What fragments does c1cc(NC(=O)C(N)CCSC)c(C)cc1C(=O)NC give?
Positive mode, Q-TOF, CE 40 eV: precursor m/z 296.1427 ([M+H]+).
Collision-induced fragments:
93.058/9  104.054/7  106.066/8  108.082/53  134.061/100  146.061/8  165.103/33  191.083/3
CCS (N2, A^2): 177.5
